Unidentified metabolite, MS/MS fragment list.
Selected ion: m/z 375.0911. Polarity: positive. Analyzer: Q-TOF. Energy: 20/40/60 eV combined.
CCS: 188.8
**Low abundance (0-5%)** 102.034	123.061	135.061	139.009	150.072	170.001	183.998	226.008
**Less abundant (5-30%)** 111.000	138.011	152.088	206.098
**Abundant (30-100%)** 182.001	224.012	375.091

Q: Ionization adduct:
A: [M+H]+
Q: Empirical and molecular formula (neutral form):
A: C19H16ClFN2O3
Q: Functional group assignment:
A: amide, benzene ring, aryl fluoride, aryl chloride
Q: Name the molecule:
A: 6-chloro-3-[3-(6-fluoro-1,2,3,4-tetrahydroisoquinolin-2-yl)-3-oxopropyl]-2,3-dihydro-1,3-benzoxazol-2-one
Q: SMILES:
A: c1c(F)ccc2c1CCN(C(=O)CCn1c(=O)oc3cc(Cl)ccc31)C2
